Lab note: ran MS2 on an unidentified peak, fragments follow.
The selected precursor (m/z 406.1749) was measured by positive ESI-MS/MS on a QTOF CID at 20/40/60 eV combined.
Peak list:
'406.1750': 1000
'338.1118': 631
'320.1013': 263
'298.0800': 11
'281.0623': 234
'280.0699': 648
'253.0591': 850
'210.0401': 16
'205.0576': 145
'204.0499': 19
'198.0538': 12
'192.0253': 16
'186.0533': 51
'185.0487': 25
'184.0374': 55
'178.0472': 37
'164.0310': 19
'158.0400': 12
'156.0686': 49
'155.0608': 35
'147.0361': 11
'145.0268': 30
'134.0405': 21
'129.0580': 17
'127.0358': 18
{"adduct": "[M+H]+", "neutral_mass": "405.1664", "precursor_ion": "C21H23F3N3O2+", "fragments": "338.1118 C16H15F3N3O2+; 320.1013 C16H13F3N3O+; 280.0699 C13H9F3N3O+; 253.0591 C12H8F3N2O+; 205.0576 C11H7F2N2+; 156.0686 C10H8N2+; 155.0608 C10H7N2+", "formula": "C21H22F3N3O2", "rdbe": "11", "groups": "amide; benzene ring; trifluoromethyl", "smiles": "C=CCN(C(=O)c1nn(-c2ccccc2C(F)(F)F)c(C)cc1=O)C1CCCC1"}
